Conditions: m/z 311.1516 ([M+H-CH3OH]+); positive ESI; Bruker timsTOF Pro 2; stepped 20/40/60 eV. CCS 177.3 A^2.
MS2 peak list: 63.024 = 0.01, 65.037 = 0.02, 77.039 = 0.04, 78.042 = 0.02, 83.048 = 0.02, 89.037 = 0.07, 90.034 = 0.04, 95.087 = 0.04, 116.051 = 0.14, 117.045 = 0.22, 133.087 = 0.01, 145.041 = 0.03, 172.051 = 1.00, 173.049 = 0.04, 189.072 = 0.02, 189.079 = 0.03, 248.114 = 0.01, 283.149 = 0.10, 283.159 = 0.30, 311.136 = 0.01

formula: C18H22N4O3
smiles: COC(=O)C1(NC(=O)c2cnn(-c3ccccc3)n2)CCC(C)CC1
